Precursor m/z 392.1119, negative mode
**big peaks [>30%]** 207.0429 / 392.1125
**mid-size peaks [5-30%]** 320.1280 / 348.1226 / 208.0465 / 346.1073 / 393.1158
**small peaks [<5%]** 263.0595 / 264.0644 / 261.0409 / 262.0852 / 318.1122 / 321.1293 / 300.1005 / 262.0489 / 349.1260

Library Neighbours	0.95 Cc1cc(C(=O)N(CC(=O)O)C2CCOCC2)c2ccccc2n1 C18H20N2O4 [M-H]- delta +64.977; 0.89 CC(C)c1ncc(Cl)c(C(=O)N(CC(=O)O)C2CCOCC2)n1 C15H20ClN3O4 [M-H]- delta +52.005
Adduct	[M-H]-
Formula	C20H18F3NO4
Fragments	348.1226 C19H17F3NO2-; 346.1073 C19H15F3NO2-; 320.1280 C18H17F3NO-; 264.0644 C14H9F3NO-; 207.0429 C12H6F3-
Smiles	C1COCCC1N(CC(=O)O)C(=O)c1ccc(-c2cc(F)c(F)c(F)c2)cc1
Instrument	Bruker timsTOF Pro 2
Collision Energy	stepped 20/40/60 eV
Ccs	197.4
